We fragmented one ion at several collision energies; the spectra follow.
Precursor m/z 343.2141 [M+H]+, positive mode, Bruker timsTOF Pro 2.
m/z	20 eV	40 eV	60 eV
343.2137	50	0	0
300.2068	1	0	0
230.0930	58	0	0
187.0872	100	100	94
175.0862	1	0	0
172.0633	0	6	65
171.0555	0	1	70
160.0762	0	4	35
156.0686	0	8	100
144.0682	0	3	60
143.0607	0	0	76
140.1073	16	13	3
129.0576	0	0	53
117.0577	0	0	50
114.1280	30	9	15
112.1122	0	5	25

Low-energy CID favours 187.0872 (C11H11N2O+), whereas high-energy CID favours 156.0686 (C10H8N2+).
{"fragments": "230.0930 C12H12N3O2+, 187.0872 C11H11N2O+, 172.0633 C10H8N2O+, 171.0555 C10H7N2O+, 156.0686 C10H8N2+, 144.0682 C9H8N2+, 143.0607 C9H7N2+, 140.1073 C8H14NO+", "formula": "C19H26N4O2", "smiles": "COc1ccc(-n2ccc(CNC(=O)N3CCCCCCC3)n2)cc1"}
